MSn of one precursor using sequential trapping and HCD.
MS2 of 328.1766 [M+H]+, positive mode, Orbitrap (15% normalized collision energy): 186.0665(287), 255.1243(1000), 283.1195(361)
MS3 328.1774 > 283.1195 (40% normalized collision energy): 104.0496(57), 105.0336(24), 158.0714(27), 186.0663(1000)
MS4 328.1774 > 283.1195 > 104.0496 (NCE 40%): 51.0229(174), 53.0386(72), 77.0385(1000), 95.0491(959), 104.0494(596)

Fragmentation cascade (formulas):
C17H22N5O2+ -(C2H7N)-> C15H15N4O2+ -(C8H9N3O2)-> C7H6N+
{"formula": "C17H21N5O2", "smiles": "CN(C)C(=O)C1CCCN1C(=O)c1ccc(Cn2cncn2)cc1"}
